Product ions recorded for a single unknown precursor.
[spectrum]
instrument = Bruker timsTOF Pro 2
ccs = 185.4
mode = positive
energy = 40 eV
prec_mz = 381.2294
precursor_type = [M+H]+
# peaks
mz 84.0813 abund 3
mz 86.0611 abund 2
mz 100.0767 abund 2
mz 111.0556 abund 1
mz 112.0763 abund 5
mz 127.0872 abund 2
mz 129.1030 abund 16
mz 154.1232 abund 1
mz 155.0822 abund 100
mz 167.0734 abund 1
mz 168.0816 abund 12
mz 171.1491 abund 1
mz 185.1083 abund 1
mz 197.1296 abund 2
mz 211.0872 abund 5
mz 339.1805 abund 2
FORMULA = C22H28N4O2
GROUPS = tertiary amine, urea, benzene ring, pyridine, morpholine, pyrrolidine
NAME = 2-methyl-4-(morpholin-4-yl)-N-{[3-(pyridin-3-yl)phenyl]methyl}pyrrolidine-1-carboxamide
SMILES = CC1CC(N2CCOCC2)CN1C(=O)NCc1cccc(-c2cccnc2)c1
